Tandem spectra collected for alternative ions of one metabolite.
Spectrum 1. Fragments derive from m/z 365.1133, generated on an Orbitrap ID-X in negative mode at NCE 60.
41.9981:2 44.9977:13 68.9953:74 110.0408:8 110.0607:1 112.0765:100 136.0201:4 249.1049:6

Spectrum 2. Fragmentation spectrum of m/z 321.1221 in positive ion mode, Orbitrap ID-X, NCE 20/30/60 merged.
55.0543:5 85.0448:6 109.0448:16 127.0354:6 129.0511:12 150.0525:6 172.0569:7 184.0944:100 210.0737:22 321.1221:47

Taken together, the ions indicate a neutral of 320.1151 from 365.1133 as [M+HCOO]-, 320.1148 from 321.1221 as [M+H]+.
MolecularFormula:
C14H16F4N2O2
MS2 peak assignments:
from the [M+HCOO]- precursor, 249.1049 C13H14FN2O2-; 136.0201 C7H3FNO-; 112.0765 C6H10NO-; 110.0408 C6H5FN-; 68.9953 CF3-
Give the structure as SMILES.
O=C(Nc1cccc(F)c1)N1CCC(C(O)C(F)(F)F)CC1
